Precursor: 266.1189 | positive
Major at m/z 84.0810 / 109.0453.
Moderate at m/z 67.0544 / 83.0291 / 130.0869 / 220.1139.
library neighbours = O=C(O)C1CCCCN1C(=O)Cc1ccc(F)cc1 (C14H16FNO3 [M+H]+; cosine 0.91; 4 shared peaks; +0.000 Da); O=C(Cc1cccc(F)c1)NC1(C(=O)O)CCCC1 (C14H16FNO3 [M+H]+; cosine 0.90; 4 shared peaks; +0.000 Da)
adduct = [M+H]+
candidate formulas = C14H16FNO3 (+0.8 ppm), C7H16FN7OS (-1.8 ppm), C9H19N3O4S (+7.5 ppm), C12H15F4NO (+10.0 ppm); 17 CHNOPSFCl formulas within 10 ppm
formula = C14H16FNO3
fragments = 220.1139 C13H15FNO+, 130.0869 C6H12NO2+, 109.0453 C7H6F+, 84.0810 C5H10N+, 67.0544 C5H7+
diagnostic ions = 109.0453 = fluorobenzyl
rdbe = 7
smiles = O=C(Cc1ccc(F)cc1)NC1(C(=O)O)CCCC1
instrument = Bruker timsTOF Pro 2
collision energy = stepped 20/40/60 eV
ccs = 154.8
